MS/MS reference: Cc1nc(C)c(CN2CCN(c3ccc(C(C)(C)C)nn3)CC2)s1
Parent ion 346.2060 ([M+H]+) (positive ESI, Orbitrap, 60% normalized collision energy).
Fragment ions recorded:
44.979:3 85.011:20 126.037:100 163.111:2 178.134:11 204.150:2 221.176:13
